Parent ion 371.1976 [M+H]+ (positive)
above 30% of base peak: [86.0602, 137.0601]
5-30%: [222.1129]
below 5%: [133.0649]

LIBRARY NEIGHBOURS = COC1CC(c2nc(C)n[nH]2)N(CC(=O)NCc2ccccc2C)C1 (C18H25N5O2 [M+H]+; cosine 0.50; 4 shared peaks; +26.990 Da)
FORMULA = C21H26N2O4
RDBE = 10
GROUPS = amide, alcohol, methoxy, secondary amine, benzene ring
SMILES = CCNC(=O)COc1ccc(CNC2c3ccccc3CC2O)cc1OC
INSTRUMENT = Bruker timsTOF Pro 2
COLLISION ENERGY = 40 eV
CCS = 187.8
